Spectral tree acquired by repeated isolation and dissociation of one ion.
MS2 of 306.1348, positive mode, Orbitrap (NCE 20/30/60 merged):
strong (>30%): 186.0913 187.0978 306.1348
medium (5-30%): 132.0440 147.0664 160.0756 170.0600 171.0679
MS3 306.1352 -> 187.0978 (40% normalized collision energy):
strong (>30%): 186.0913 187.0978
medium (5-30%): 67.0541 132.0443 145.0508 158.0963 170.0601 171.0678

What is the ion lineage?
C17H16N5O+ -(C7H5NO)-> C10H11N4+
PRECURSOR_TYPE: [M+H]+
Which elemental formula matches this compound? C17H15N5O
Tentative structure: N#Cc1nccnc1N1CCCC(c2nc3ccccc3o2)C1
